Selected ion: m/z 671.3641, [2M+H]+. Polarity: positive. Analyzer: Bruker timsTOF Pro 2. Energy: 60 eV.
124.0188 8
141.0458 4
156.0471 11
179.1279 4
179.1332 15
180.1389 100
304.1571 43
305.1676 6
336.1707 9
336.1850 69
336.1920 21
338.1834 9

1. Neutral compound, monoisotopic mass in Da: 335.1780
2. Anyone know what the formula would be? C16H25N5OS
3. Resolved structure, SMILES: COC(C)c1nc(CN2CCn3c(nnc3C(C)(C)C)C2)cs1
